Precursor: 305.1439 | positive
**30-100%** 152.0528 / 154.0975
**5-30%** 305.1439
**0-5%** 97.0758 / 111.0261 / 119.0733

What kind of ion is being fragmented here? [M+H]+. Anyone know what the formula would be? C15H20N4OS. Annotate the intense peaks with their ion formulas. 154.0975 C7H12N3O+, 152.0528 C8H10NS+. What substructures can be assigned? methoxy; thiazole; pyrimidine. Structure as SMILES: COc1nc(C)cc(N(C)Cc2nc3c(s2)CCCC3)n1. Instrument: Orbitrap ID-X. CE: 45% (normalized).
